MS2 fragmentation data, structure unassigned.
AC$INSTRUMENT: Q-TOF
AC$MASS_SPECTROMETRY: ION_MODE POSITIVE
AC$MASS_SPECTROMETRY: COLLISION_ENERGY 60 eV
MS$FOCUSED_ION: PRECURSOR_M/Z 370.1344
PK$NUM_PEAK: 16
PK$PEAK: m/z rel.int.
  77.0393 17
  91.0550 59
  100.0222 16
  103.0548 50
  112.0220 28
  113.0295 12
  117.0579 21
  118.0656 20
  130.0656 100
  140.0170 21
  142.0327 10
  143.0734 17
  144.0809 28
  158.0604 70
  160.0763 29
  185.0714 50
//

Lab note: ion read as [M+H]+, so M = 370.1344 - 1.0073 = 369.1271 Da.
Within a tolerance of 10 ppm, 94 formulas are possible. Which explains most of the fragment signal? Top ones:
C15H20FN5O3S +0.1 ppm, 100%
C16H24N3O3PS -1.3 ppm, 100%
C17H24ClN3O2S -1.8 ppm, 100%
C18H19N5O2S +3.2 ppm, 100%
Fragment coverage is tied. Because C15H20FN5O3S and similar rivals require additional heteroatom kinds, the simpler C18H19N5O2S is chosen (+3.2 ppm; RDBE 12).
Which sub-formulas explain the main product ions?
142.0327 C6H8NOS+, loss of C12H12N4O
140.0170 C6H6NOS+, loss of C12H14N4O
113.0295 C5H7NS+, loss of C13H13N4O2
112.0220 C5H6NS+, loss of C13H14N4O2
100.0222 C4H6NS+, loss of C14H14N4O2
91.0550 C7H7+, loss of C11H13N5O2S
77.0393 C6H5+, loss of C12H15N5O2S; phenyl
Formula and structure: C18H19N5O2S; Cc1cccc(-n2cc(C(=O)N3CCOCC3c3nc(C)cs3)nn2)c1
